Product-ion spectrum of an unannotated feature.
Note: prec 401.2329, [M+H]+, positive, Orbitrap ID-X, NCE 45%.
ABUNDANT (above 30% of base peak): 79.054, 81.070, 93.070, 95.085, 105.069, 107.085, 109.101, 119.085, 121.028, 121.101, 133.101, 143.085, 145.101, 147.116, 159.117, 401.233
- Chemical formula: C24H32O5
- Translate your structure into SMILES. CC12CCC(O)CC1CCC1C2CCC2(C)C(c3ccc(=O)oc3)C(O)C3OC132
- Which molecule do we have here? Desacetylcinobufagin
